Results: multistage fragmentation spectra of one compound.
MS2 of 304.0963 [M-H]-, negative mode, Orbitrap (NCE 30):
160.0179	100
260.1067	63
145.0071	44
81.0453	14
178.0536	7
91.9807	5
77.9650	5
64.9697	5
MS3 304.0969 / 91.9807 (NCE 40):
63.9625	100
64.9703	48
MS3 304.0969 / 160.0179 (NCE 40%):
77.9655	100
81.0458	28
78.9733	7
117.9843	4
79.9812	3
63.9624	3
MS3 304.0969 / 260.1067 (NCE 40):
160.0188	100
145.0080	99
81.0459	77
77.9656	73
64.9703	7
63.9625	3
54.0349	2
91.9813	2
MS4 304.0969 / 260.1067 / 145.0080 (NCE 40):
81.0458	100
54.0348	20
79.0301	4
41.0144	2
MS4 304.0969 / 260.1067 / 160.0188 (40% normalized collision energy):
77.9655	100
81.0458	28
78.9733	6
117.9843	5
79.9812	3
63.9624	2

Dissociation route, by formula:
C11H18N3O5S-, minus C10H16N2O3 gives CH2NO2S-
C11H18N3O5S-, minus C7H12O3 gives C4H6N3O2S-
C11H18N3O5S-, minus CO2 gives C10H18N3O3S-, minus C6H13NO gives C4H5N2O2S-
C11H18N3O5S-, minus CO2 gives C10H18N3O3S-, minus C6H12O gives C4H6N3O2S-
Chemical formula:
C11H19N3O5S
Suggested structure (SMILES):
CC(C)C(C)(O)CNS(=O)(=O)c1cnn(CC(=O)O)c1
